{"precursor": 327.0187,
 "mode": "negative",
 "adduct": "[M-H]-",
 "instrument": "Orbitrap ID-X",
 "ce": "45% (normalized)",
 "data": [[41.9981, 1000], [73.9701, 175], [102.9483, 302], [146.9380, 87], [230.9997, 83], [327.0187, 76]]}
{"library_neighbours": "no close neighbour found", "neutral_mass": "328.0260", "candidate_formulas": "C11H12ClF3N2O2S (-0.1 ppm), C9H8F4N4O3S (+2.0 ppm), C7H13F4N2O4PS (-3.1 ppm), C10H11ClF2N2O6 (-4.2 ppm); 50 CHNOPSFCl formulas within 5 ppm", "formula": "C11H12ClF3N2O2S", "smiles": "O=C(c1s[nH]c(=O)c1Cl)N(CCC(F)(F)F)CC1CC1"}
